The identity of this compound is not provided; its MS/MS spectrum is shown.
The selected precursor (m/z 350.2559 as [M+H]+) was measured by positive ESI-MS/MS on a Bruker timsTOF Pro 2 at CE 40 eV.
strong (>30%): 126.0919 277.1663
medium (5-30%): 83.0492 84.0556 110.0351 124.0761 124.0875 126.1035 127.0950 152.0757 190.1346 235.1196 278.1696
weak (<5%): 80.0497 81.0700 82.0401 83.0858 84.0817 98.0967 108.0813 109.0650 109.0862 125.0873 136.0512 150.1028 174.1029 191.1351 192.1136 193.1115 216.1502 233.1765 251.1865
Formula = C18H31N5O2
Smiles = CC(C)CNC(=O)N1CCCC(CC(=O)Nc2cnn(C(C)C)c2)C1
